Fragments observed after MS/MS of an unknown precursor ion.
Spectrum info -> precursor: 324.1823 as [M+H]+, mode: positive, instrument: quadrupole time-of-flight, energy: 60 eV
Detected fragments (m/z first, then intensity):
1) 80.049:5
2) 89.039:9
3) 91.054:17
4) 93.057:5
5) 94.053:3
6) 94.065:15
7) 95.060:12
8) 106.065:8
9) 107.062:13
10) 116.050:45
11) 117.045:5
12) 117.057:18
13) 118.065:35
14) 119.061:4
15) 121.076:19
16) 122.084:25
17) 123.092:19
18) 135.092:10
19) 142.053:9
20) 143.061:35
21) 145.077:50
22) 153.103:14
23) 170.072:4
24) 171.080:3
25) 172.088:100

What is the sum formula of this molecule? C18H21N5O. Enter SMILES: Cn1nccc1C1OCCC1CNc1nc2c(cc1C#N)CCC2.
